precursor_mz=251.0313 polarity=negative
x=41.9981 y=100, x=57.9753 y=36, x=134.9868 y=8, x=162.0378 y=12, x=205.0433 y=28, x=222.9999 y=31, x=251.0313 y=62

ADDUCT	[M-H]-
NEUTRAL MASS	252.0391
FORMULA	C11H12N2OS2
FRAGMENTS	222.9999 C9H7N2OS2-, 205.0433 C10H9N2OS-, 41.9981 CNO-
DIAGNOSTIC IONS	41.9981 = cyanate
SMILES	CSc1nc2sc3c(c2c(=O)[nH]1)CCCC3
INSTRUMENT	Orbitrap ID-X
COLLISION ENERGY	NCE 45%
